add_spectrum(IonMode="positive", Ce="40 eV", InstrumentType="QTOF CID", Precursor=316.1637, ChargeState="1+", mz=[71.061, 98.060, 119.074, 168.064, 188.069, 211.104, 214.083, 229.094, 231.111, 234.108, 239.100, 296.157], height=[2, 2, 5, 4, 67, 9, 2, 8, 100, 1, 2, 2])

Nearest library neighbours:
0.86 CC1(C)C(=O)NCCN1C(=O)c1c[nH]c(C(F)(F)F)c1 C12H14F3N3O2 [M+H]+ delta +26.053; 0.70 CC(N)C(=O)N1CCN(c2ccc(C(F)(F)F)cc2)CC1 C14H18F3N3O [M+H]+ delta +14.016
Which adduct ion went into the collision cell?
[M+H]+
Composition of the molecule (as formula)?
C15H20F3N3O
Interpret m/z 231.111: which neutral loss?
C4H7NO
Common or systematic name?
2-amino-1-{4-[4-(trifluoromethyl)phenyl]piperazin-1-yl}butan-1-one
Give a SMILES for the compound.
FC(F)(F)c1ccc(N2CCN(C(=O)C(N)CC)CC2)cc1
